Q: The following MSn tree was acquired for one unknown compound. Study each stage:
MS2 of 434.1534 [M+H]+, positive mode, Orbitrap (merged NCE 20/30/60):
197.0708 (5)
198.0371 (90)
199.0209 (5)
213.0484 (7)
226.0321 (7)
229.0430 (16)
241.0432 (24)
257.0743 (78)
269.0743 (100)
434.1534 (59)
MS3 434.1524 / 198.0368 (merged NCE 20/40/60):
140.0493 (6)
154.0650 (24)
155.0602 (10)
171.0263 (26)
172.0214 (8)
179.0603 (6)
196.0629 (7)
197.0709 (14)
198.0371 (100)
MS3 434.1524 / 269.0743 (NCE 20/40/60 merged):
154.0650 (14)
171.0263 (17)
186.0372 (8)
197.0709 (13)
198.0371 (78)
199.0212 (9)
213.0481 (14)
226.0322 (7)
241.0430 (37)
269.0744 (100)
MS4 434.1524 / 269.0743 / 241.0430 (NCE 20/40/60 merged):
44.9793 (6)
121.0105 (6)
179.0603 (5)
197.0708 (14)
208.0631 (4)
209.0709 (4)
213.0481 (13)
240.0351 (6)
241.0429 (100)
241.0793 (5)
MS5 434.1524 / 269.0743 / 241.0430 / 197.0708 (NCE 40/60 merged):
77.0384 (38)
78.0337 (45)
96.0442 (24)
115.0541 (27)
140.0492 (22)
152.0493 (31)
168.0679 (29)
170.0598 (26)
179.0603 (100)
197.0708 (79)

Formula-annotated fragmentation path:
C24H24N3O3S+, minus C12H16N2O3 gives C12H8NS+
C24H24N3O3S+, minus C9H11NO2 gives C15H13N2OS+, minus C2H4 gives C13H9N2OS+, minus CS gives C12H9N2O+
Q: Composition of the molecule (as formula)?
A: C24H23N3O3S
Q: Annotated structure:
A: CCN1C(=O)c2cccnc2Sc2cc(CNC(=O)COc3cccc(C)c3)ccc21
Q: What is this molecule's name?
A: N-[(6-ETHYL-5-OXO-5,6-DIHYDROPYRIDO[2,3-B][1,5]BENZOTHIAZEPIN-9-YL)METHYL]-2-(3-METHYLPHENOXY)ACETAMIDE
